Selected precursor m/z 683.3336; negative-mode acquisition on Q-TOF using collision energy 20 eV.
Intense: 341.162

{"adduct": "[2M-H]-", "neutral_mass": "342.1692", "formula": "C18H22N4O3", "fragments": "341.162 C18H21N4O3-"}
